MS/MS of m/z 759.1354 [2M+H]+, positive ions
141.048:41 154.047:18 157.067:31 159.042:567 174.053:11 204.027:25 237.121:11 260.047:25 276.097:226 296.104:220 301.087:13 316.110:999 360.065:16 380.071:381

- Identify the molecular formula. C14H16F3N3O2S2
- Can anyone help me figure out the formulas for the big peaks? 141.048 C6H9N2S+
- Which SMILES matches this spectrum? CC(C)(C)c1nnc(NS(=O)(=O)Cc2ccccc2C(F)(F)F)s1
- Name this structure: N-(5-tert-butyl-1,3,4-thiadiazol-2-yl)-1-[2-(trifluoromethyl)phenyl]methanesulfonamide
- Which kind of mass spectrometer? Bruker timsTOF Pro 2
- Collision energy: 60 eV
- CCS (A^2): 245.5
